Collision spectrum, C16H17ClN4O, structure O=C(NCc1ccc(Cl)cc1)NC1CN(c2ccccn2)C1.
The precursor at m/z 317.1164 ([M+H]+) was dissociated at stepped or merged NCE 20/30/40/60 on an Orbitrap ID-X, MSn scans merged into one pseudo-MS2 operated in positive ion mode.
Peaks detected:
176.082	100
107.060	78
317.116	27
96.044	25
78.034	18
51.023	14
133.076	11
125.015	7
